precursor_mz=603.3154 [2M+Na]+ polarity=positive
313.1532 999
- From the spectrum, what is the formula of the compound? C16H22N2O3
- MS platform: Bruker timsTOF Pro 2
- CE: 20 eV
- CCS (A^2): 243.3
